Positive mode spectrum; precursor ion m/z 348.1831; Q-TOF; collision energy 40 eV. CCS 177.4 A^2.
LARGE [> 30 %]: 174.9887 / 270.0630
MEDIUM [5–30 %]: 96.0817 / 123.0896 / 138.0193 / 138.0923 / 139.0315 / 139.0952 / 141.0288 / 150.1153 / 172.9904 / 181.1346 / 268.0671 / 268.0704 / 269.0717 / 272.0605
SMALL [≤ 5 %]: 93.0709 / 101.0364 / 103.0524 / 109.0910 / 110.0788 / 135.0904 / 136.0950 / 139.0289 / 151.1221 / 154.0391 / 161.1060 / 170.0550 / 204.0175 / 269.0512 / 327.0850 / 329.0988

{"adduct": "[M+H]+", "formula": "C19H26ClN3O", "smiles": "Cc1nn(C)c(C)c1C1OCCC1CNC(C)c1ccccc1Cl"}
